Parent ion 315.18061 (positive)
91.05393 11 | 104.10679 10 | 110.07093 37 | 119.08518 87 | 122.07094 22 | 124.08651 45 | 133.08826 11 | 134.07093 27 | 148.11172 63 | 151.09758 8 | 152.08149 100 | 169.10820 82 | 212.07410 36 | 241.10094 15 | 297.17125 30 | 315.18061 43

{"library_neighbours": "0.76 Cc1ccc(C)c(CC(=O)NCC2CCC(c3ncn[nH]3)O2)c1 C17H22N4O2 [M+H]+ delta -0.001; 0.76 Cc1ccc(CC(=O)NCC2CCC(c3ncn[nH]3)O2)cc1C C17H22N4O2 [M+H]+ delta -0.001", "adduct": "[M+H]+", "candidate_formulas": "C12H22F4N4O (+1.1 ppm), C17H30OS2 (-1.5 ppm), C10H19FN10O (+1.9 ppm), C14H28F2O3S (+1.9 ppm), C17H22N4O2 (-3.0 ppm); 16 CHNOPSFCl formulas within 5 ppm", "formula": "C17H22N4O2", "fragments": "297.17125 C17H21N4O+; 169.10820 C7H13N4O+; 152.08149 C7H10N3O+; 148.11172 C10H14N+; 134.07093 C7H8N3+; 124.08651 C6H10N3+; 119.08518 C9H11+; 110.07093 C5H8N3+", "smiles": "C(=O)(Cc1ccc(C)c(C)c1)NC1COCC1c1n[nH]c(C)n1", "instrument": "Orbitrap ID-X", "collision_energy": "merged NCE 20/30/60"}
